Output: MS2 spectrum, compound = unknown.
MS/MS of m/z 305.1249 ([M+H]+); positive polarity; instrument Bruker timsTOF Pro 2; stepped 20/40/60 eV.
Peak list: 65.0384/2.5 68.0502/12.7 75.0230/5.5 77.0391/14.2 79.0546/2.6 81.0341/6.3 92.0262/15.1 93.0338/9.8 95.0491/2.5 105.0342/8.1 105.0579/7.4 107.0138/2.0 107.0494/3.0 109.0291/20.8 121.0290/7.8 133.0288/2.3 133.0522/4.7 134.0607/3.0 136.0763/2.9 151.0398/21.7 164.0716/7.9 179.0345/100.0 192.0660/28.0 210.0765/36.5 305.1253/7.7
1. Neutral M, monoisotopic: 304.1172
2. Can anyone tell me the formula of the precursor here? C14H17N4O4+
3. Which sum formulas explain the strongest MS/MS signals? 210.0765 C10H12NO4+; 192.0660 C10H10NO3+; 179.0345 C9H7O4+
4. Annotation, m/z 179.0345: C9H7O4+
5. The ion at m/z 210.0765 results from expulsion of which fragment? C4H5N3
6. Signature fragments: 105.0342 = benzoyl, 77.0391 = phenyl
7. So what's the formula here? C14H16N4O4
8. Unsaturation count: 9
9. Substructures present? carboxylic acid; amide; benzene ring
10. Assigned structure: CN(Cc1cn(C)nn1)C(=O)c1cccc(OCC(=O)O)c1
11. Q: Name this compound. 2-(3-{methyl[(1-methyl-1H-1,2,3-triazol-4-yl)methyl]carbamoyl}phenoxy)acetic acid
